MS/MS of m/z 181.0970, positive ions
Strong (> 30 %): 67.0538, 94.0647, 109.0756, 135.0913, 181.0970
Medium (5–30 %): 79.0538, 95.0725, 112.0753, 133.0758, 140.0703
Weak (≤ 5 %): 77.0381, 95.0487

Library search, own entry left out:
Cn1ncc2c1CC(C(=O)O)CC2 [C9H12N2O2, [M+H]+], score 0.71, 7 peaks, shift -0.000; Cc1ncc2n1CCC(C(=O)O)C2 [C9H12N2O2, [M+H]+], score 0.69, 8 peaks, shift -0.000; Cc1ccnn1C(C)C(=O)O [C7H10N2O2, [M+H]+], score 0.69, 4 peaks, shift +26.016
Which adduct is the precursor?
[M+H]+
Chemical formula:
C9H12N2O2
For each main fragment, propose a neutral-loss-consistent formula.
135.0913 C8H11N2+, 133.0758 C8H9N2+, 109.0756 C6H9N2+, 94.0647 C6H8N+, 67.0538 C5H7+
Annotation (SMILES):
c12nc(C)[nH]c1CC(C(=O)O)CC2
MS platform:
Orbitrap ID-X
Collision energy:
NCE 45%
